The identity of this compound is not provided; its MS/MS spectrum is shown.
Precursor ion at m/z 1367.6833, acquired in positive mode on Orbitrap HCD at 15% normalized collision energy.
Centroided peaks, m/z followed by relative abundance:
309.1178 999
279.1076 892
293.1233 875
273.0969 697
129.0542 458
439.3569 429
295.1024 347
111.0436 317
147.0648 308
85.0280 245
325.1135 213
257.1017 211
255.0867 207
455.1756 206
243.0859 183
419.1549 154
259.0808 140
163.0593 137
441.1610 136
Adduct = [M+H]+
Formula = C65H106O30
Name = Hederacolchiside E
Smiles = CC1OC(OC2C(CO)OC(OCC3OC(OC(=O)C45CCC(C)(C)CC4C4=CCC6C7(C)CCC(OC8OCC(OC9OC(CO)C(O)C(O)C9O)C(O)C8OC8OC(C)C(O)C(O)C8O)C(C)(C)C7CCC6(C)C4(C)CC5)C(O)C(O)C3O)C(O)C2O)C(O)C(O)C1O
